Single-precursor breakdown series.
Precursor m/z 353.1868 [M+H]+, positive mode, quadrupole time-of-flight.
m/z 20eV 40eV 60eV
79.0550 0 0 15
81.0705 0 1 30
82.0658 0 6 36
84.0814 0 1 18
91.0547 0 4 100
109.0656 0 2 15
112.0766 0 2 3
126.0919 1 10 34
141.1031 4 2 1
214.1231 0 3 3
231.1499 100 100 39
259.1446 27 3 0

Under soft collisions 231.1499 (C14H19N2O+) leads; under hard collisions 91.0547 (C7H7+) leads.
What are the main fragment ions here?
259.1446 C15H19N2O2+; 231.1499 C14H19N2O+; 126.0919 C7H12NO+; 109.0656 C7H9O+; 91.0547 C7H7+; 84.0814 C5H10N+; 82.0658 C5H8N+; 81.0705 C6H9+
Provide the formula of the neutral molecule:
C21H24N2O3
Enter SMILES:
NC(=O)CC1CCN(C(=O)C(Oc2ccccc2)c2ccccc2)CC1
Compound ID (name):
2-[1-(2-phenoxy-2-phenylacetyl)piperidin-4-yl]acetamide
